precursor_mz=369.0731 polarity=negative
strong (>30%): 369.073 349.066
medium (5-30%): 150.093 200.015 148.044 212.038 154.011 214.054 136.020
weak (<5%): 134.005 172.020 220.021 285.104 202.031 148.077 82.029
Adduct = [M-H]-
Neutral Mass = 370.0799
Candidate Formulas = C16H16F2N2O4S (+1.3 ppm), C16H19O8P (-3.7 ppm), C16H19ClF4OS (+6.1 ppm), C14H24FO4PS2 (-9.2 ppm), C12H17F6O4P (+9.5 ppm); 162 CHNOPSFCl formulas within 10 ppm
Formula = C16H16F2N2O4S
Neutral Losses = FH (hydrogen fluoride) to 349.066
Smiles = O=S(=O)(c1ccc(C(=O)Nc2ccc(F)cc2F)o1)N1CCCCC1
Instrument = Bruker timsTOF Pro 2
Collision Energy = stepped 20/40/60 eV
Ccs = 180.7
